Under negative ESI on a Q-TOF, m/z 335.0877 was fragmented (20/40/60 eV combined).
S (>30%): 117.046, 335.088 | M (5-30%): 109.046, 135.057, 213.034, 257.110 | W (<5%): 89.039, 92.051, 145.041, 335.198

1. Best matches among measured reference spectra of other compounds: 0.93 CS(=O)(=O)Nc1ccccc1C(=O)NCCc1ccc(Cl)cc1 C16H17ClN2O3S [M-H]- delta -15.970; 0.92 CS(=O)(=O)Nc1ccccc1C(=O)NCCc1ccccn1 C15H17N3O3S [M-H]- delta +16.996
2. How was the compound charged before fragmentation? [M-H]-
3. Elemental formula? C16H17FN2O3S
4. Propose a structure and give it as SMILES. CS(=O)(=O)Nc1ccccc1C(=O)NCCc1cccc(F)c1
